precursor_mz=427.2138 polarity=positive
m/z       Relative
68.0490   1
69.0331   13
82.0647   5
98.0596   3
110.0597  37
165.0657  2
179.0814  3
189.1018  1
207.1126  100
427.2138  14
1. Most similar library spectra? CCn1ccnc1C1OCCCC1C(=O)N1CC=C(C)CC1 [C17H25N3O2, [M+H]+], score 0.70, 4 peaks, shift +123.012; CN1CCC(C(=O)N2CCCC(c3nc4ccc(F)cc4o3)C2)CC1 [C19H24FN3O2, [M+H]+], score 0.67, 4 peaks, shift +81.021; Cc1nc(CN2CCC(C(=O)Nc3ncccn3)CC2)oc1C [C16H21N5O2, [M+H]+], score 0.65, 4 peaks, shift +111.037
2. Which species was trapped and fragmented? [M+H]+
3. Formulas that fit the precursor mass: C23H27FN4O3 (-0.5 ppm), C18H28ClFN8O (+1.5 ppm), C15H34N6O4S2 (-4.2 ppm), C22H32ClFN2O3 (-4.8 ppm); 56 CHNOPSFCl formulas within 5 ppm
4. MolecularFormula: C23H27FN4O3
5. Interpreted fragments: 207.1126 C11H15N2O2+, 82.0647 C5H8N+, 69.0331 C4H5O+
6. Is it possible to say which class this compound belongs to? Organoheterocyclic compounds > Pyridopyrimidines
7. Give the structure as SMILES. Cc1nc2n(c(=O)c1CCN1CCC(c3noc4cc(F)ccc34)CC1)CCCC2O
8. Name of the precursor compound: Paliperidone
9. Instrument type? Orbitrap ID-X
10. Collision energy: NCE 20/45/60 merged
